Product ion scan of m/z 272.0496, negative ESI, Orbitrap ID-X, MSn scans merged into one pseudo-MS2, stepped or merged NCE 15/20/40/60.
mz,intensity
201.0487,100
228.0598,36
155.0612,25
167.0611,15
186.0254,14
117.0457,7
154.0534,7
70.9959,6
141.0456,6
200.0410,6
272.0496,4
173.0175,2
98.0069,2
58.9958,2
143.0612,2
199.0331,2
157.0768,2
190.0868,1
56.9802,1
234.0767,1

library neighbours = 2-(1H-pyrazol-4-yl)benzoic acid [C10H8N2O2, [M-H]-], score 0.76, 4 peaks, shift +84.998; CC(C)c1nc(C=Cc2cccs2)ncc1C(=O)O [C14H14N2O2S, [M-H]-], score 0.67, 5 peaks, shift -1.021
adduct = [M-H]-
neutral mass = 273.0572
candidate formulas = C13H11N3O2S (-1.2 ppm), C8H14F2NO5P (-3.3 ppm), C8H11F4N3OS (+3.6 ppm), C6H14ClFN5O2P (+4.1 ppm), C8H14F3N3S2 (-4.6 ppm); 18 CHNOPSFCl formulas within 5 ppm
formula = C13H11N3O2S
groups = carboxylic acid, benzene ring, imidazole, thiazole
smiles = c1cccc2c1nc(-c1scnc1C)n2CC(=O)O
